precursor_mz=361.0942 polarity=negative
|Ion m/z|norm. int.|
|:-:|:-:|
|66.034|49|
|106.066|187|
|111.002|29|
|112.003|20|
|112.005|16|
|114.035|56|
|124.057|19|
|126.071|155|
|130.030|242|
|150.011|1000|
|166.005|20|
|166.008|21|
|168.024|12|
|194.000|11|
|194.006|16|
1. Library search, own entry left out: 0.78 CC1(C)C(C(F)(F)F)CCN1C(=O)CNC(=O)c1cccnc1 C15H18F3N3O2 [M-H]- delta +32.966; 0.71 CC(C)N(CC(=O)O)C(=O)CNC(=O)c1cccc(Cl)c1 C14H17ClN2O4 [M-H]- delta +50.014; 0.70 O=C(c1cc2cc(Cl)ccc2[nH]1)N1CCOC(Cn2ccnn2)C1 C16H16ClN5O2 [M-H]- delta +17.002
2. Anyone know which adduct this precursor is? [M-H]-
3. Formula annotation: C16H18ClF3N2O2
4. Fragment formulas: 150.011 C8H5ClN-, 130.030 C8H4NO-, 126.071 C7H9FN-, 114.035 C8H4N-, 106.066 C7H8N-, 66.034 C4H4N-
5. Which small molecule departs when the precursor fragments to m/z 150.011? C8H12F3NO2
6. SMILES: CC1(C)C(C(F)(F)F)CCN1C(=O)CNC(=O)c1cccc(Cl)c1
7. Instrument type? Bruker timsTOF Pro 2
8. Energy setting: 60 eV
9. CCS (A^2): 181.1
